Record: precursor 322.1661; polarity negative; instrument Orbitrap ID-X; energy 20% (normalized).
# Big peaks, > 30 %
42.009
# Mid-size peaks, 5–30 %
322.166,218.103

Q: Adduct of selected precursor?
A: [M-H]-
Q: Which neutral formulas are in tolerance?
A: C18H29NS2 (-2.4 ppm), C11H26N5O4P (+3.5 ppm), C18H21N5O (-3.8 ppm); 12 CHNOPSFCl formulas within 5 ppm
Q: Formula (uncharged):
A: C18H21N5O
Q: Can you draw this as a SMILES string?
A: CCn1nnnc1NCc1cccc(OCc2ccc(C)cc2)c1
Q: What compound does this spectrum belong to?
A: N-(1-ethyl-1H-tetraazol-5-yl)-N-{3-[(4-methylbenzyl)oxy]benzyl}amine
